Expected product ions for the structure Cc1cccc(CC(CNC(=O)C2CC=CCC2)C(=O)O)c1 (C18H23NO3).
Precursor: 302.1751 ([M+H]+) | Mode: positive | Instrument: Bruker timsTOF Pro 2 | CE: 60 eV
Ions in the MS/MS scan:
| m/z | rel. int. | ion |
|---|---|---|
| 159.0803 | 5 | C11H11O+ |
| 147.0808 | 17 | C10H11O+ |
| 131.0859 | 37 | C10H11+ |
| 129.0702 | 22 | C10H9+ |
| 128.0623 | 7 | C10H8+ |
| 127.0539 | 2 | C10H7+ |
| 119.0858 | 14 | C9H11+ |
| 116.0621 | 60 | C9H8+ |
| 115.0546 | 37 | C9H7+ |
| 105.0702 | 13 | C8H9+ |
| 103.0546 | 8 | C8H7+ |
| 95.0864 | 3 |  |
| 91.0546 | 100 | C7H7+ |
| 81.0704 | 70 | C6H9+ |
| 79.0547 | 49 | C6H7+ |
| 77.0392 | 14 | C6H5+ |
